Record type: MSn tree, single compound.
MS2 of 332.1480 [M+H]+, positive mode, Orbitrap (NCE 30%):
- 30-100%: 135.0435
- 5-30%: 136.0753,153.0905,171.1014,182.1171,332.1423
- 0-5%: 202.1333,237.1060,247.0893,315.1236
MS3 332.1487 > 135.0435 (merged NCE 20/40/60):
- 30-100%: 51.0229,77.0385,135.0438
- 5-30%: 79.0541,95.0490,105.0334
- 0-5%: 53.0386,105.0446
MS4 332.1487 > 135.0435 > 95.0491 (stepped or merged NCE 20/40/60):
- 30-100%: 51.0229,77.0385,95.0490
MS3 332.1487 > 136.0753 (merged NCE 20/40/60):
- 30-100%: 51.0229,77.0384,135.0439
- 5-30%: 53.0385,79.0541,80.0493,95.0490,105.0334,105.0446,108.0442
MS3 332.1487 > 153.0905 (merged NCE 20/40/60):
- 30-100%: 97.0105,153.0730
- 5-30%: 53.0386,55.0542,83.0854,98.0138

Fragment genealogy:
C18H22NO5+ -(C10H15NO3)-> C8H7O2+ -(C2O)-> C6H7O+
C18H22NO5+ -(C10H12O4)-> C8H10NO+
C18H22NO5+ -(C9H9NO3)-> C9H13O2+
- Best-fit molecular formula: C18H21NO5
- Compound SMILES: CC12CCC(C(=O)NCc3ccc4c(c3)OCO4)(OC1=O)C2(C)C
- Name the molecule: N-(1,3-benzodioxol-5-ylmethyl)-4,7,7-trimethyl-3-oxo-2-oxabicyclo[2.2.1]heptane-1-carboxamide
